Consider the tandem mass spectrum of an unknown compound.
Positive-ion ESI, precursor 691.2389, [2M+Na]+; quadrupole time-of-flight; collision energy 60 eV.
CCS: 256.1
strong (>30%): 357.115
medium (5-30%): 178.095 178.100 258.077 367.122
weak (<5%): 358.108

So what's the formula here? C16H16F2N4O2. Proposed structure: Cc1nnc(C23CCC2CCN3C(=O)c2ccc(C(F)F)nc2)o1.
